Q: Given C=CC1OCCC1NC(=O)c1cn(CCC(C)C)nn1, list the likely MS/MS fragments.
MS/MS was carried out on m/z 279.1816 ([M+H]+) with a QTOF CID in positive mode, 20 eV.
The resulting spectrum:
(96.081, 29)(C6H10N+) (97.065, 36)(C6H9O+) (108.081, 12)(C7H10N+) (120.082, 10) (122.061, 8)(C7H8NO+) (135.092, 11) (136.076, 13) (148.076, 15) (163.087, 15) (166.098, 28)(C8H12N3O+) (183.125, 20)(C8H15N4O+) (205.170, 35) (233.165, 23) (261.172, 13)(C14H21N4O+) (279.182, 100)(C14H23N4O2+)
CCS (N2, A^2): 170.9
